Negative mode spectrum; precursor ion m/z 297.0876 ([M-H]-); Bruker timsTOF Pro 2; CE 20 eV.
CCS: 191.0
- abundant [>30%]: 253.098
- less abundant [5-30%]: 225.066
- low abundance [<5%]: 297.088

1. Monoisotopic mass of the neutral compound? 298.0954
2. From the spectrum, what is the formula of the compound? C16H14N2O4
3. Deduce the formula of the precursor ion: C16H13N2O4-
4. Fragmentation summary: 253.098 C15H13N2O2-; 225.066 C13H9N2O2-
5. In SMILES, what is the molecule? O=C(NC1CCOc2ccccc21)c1ccc(C(=O)O)nc1
